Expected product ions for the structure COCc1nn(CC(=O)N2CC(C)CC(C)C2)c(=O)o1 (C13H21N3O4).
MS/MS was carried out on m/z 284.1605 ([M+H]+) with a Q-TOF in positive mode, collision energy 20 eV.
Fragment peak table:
S (above 30% of base peak): 284.161 / 140.108 | M (5-30%): 252.135 / 240.172 / 208.145 / 195.114 / 167.119 | W (below 5%): 212.116 / 169.134 / 138.129 / 112.113 / 97.102
